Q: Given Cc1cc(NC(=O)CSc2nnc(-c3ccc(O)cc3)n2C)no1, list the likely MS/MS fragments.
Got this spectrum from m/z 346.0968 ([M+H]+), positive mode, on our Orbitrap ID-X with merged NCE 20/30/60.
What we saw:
strong (>30%): 121.0281 248.0489 [C11H10N3O2S+] 346.0966 [C15H16N5O3S+]
medium (5-30%): 119.0489 120.0442 134.0598 139.0502 [C6H7N2O2+] 147.0552 175.0504
weak (<5%): 54.0336 [C3H4N+] 74.0055 [C2H4NS+] 91.0539 119.0365 206.0385 [C9H8N3OS+] 208.0541 [C9H10N3OS+] 220.0544 [C10H10N3OS+]
